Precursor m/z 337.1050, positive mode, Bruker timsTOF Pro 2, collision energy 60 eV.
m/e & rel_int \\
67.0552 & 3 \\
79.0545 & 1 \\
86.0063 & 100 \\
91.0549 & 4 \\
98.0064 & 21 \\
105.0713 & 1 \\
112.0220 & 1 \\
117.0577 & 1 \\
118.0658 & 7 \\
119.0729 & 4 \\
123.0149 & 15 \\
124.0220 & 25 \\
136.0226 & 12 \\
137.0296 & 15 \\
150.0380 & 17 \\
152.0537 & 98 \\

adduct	[M+H]+
formula	C16H20N2O2S2
smiles	CCc1cccc(S(=O)(=O)NC2(c3nccs3)CCCC2)c1
name	3-ethyl-N-[1-(1,3-thiazol-2-yl)cyclopentyl]benzene-1-sulfonamide
